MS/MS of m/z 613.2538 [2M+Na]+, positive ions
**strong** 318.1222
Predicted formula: C17H17N3O2. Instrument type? Bruker timsTOF Pro 2. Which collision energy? stepped 20/40/60 eV. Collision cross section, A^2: 238.9.
